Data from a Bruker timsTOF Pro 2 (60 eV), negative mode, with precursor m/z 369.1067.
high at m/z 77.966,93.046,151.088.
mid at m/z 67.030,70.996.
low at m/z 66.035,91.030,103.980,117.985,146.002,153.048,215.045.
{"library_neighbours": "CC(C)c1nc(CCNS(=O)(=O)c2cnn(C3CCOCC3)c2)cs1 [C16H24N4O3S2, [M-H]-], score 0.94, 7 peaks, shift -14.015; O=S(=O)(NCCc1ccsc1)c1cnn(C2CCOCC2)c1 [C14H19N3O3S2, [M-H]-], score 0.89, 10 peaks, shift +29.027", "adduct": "[M-H]-", "neutral_mass": "370.1133", "candidate_formulas": "C13H16F2N8OS (+1.1 ppm), C15H22N4O3S2 (+1.7 ppm), C16H15FN8S (+4.1 ppm), C15H16F6N2O2 (+6.4 ppm), C15H25ClF2N2S2 (+6.5 ppm); 124 CHNOPSFCl formulas within 10 ppm", "formula": "C15H22N4O3S2", "rdbe": "7", "smiles": "CCc1nc(CCNS(=O)(=O)c2cnn(C3CCOCC3)c2)cs1"}
